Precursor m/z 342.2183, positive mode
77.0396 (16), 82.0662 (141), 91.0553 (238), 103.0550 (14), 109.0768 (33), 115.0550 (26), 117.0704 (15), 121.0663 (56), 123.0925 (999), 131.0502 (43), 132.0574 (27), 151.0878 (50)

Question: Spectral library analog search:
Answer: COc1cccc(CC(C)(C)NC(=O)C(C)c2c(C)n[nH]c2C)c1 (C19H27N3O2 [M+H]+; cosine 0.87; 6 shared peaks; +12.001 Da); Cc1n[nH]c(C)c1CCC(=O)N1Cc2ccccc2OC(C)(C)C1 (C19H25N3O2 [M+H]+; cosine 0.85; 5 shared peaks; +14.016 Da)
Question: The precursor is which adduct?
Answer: [M+H]+
Question: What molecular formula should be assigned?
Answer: C20H27N3O2
Question: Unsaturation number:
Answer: 9
Question: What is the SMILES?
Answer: COc1ccccc1C1(CNC(=O)Cc2c(C)nn(C)c2C)CCC1
Question: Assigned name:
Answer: N-{[1-(2-methoxyphenyl)cyclobutyl]methyl}-2-(1,3,5-trimethyl-1H-pyrazol-4-yl)acetamide
Question: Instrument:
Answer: Bruker timsTOF Pro 2
Question: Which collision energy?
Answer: 60 eV
Question: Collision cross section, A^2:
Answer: 187.7
